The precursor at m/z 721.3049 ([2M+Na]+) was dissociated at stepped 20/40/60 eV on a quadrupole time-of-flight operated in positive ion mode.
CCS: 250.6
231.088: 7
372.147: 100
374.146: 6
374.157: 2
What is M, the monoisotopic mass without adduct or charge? 349.1572
Which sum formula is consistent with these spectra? C16H23N5O2S
Exercise: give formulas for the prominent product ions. 372.147 C16H23N5NaO2S+, 231.088 C11H11N4O2+
Enter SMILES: COCc1nc2n(n1)CCCC2NC(=O)NCC(C)c1cccs1
